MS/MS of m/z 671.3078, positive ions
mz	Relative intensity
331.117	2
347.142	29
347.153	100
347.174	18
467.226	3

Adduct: [2M+Na]+. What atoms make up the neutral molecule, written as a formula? C18H20N4O2. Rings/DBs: 11. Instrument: Bruker timsTOF Pro 2. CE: 60 eV. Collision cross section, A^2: 261.9.
